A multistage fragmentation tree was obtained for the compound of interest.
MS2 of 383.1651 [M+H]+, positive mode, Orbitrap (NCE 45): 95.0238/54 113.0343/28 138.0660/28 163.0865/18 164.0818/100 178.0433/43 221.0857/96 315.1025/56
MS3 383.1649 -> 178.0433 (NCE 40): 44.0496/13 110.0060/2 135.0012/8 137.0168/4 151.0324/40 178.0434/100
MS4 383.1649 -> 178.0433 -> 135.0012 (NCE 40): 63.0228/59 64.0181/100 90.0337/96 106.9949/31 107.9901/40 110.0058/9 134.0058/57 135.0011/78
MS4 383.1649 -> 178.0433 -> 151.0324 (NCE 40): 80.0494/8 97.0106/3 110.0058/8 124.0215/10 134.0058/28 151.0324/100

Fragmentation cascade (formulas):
C19H23N6OS+ -(C11H15N3O)-> C8H8N3S+ -(C2H5N)-> C6H3N2S+
C19H23N6OS+ -(C11H15N3O)-> C8H8N3S+ -(CHN)-> C7H7N2S+
- Write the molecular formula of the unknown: C19H22N6OS
- What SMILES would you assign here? O=C(c1ccnn1C1CCCC1)N1CCN(c2ncnc3ccsc23)CC1
